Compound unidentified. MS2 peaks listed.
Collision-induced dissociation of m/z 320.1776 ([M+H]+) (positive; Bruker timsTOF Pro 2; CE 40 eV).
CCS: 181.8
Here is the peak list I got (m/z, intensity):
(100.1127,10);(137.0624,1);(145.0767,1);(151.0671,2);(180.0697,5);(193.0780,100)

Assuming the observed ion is [M+H]+, M is 320.1776 - 1.0073 = 319.1703 Da.
Q: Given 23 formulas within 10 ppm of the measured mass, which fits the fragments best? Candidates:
C19H26ClNO +0.1 ppm, 97%
C10H22FN9S +0.1 ppm, 99%
C18H26NO2P +0.7 ppm, 99%
C17H22FN3O2 +2.3 ppm, 100%
C20H21N3O +5.8 ppm, 97%
Same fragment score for C17H22FN3O2 and C10H22FN9S; reported formula C17H22FN3O2 (error +2.3 ppm, RDBE 8).
Interpretation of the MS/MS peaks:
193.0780 C10H10FN2O+, loss of C7H13NO
180.0697 C9H9FN2O+, loss of C8H14NO
100.1127 C6H14N+, loss of C11H9FN2O2
The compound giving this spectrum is 6-{[2-(azepan-1-yl)-2-oxoethyl]amino}-7-fluoro-1,2,3,4-tetrahydroquinolin-2-one, C17H22FN3O2, SMILES C(=O)(CNc1cc2c(cc1F)NC(=O)CC2)N1CCCCCC1.
